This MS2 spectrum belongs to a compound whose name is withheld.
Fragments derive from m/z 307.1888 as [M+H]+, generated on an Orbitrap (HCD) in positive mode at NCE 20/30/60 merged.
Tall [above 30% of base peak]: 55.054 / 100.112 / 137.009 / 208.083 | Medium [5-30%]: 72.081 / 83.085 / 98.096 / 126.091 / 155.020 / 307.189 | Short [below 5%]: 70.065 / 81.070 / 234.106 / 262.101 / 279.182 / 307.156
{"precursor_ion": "C14H23N6O2+", "diagnostic_ions": "70.065 = pyrrolinium (proline/pyrrolidine immonium)", "formula": "C14H22N6O2", "groups": "amide; urea; pyrrolidine", "smiles": "O=C(Nc1n[nH]nc1C(=O)N1CCCC1)N1CCCCCC1"}
